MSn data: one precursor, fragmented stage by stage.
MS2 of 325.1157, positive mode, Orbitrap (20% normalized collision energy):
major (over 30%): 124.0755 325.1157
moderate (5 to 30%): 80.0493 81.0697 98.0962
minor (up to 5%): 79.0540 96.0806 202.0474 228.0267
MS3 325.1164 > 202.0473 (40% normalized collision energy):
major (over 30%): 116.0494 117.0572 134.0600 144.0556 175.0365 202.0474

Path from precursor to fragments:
C16H16F3N2O2+ -(C7H9NO)-> C9H7F3NO+
Q: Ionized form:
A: [M+H]+
Q: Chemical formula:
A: C16H15F3N2O2
Q: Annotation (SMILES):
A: O=C(c1cc2ccc(OC(F)(F)F)cc2[nH]1)N1CC2CCC1C2
